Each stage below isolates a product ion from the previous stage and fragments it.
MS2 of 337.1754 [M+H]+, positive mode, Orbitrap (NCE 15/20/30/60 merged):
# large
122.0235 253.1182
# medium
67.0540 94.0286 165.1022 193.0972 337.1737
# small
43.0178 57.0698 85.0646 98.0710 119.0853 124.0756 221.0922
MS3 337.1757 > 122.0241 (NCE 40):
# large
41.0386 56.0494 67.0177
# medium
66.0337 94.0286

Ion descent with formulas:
C17H25N2O5+ -(C11H21NO3)-> C6H4NO2+
Predicted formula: C17H24N2O5. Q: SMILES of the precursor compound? COC(=O)C(NC(=O)c1ccnc(OC2CCOCC2)c1)C(C)C.
